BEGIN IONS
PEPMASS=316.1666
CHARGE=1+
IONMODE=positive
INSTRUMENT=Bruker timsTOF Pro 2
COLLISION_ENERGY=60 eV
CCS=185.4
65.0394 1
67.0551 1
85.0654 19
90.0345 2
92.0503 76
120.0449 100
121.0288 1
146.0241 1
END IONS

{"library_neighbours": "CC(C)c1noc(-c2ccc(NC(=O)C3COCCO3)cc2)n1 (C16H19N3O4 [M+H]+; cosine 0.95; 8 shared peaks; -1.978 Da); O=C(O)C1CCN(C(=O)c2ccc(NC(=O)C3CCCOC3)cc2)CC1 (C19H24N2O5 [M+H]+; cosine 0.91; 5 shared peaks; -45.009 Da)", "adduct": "[M+H]+", "neutral_mass": "315.1583", "candidate_formulas": "C17H21N3O3 (+3.3 ppm), C13H27ClFNO4 (-6.2 ppm), C22H21NO (-9.5 ppm); 33 CHNOPSFCl formulas within 10 ppm", "formula": "C17H21N3O3", "smiles": "c1cc(-c2nc(C(C)C)no2)ccc1NC(=O)C1CCCCO1"}
